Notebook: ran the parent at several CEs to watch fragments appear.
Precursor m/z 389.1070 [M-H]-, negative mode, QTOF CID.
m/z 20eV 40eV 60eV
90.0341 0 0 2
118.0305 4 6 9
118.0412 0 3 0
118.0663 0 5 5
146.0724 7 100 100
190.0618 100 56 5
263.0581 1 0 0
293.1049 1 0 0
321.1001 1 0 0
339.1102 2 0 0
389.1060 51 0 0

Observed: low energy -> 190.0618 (C9H8N3O2-) base peak; high energy -> 146.0724 (C8H8N3-) base peak.
What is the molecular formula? C18H16F2N4O4
Predicted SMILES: CCn1nnc2cc(C(=O)OCC(=O)Nc3ccccc3OC(F)F)ccc21
